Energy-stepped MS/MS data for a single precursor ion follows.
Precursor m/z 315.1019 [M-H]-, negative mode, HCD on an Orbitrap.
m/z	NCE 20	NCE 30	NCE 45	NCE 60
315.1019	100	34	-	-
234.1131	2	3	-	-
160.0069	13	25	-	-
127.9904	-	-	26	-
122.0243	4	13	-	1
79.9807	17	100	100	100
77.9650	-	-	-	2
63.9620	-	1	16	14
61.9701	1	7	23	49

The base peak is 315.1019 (C13H19N2O5S-) when the collision energy is low and 79.9807 (H2NO2S-) when it is high.
Question: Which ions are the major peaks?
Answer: 160.0069 C5H6NO3S-; 122.0243 C6H4NO2-; 79.9807 H2NO2S-; 63.9620 O2S-; 61.9701 NOS-
Question: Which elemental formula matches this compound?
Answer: C13H20N2O5S
Question: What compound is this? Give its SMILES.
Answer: CCC1(NC(=O)c2cc(S(N)(=O)=O)c(C)o2)CCOCC1
Question: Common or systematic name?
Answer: N-(4-ethyloxan-4-yl)-5-methyl-4-sulfamoylfuran-2-carboxamide
